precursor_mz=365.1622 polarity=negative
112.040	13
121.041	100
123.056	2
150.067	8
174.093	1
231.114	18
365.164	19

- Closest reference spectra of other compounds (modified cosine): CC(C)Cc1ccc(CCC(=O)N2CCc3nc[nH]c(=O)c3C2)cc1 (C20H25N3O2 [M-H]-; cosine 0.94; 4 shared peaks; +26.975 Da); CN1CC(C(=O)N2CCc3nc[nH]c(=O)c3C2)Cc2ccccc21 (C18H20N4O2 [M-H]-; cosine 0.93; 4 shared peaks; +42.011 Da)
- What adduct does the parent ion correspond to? [M-H]-
- Candidate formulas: C20H22N4O3 (+0.8 ppm), C14H23N8O2P (+3.6 ppm), C20H27FO3S (+8.1 ppm); 65 CHNOPSFCl formulas within 10 ppm
- Predicted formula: C20H22N4O3
- Fragment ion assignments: 231.114 C13H15N2O2-, 121.041 C6H5N2O-, 112.040 C5H6NO2-
- Which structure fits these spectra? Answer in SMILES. CN1C(=O)CCC(C(=O)N2CCc3nc[nH]c(=O)c3C2)C1c1ccccc1
- Instrument: Bruker timsTOF Pro 2
- CE: 40 eV
- Collision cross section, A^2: 184.4
